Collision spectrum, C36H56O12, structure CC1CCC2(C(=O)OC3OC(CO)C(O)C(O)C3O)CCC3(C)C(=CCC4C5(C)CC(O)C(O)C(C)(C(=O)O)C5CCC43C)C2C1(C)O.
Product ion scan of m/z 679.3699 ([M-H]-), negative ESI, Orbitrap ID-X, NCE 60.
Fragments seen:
**large (30-100%)** 59.0134; 71.0134; 71.0498; 75.0083; 363.2667; 381.2779; 397.3090
**medium (5-30%)** 89.0240; 101.0241; 379.2992; 437.3050
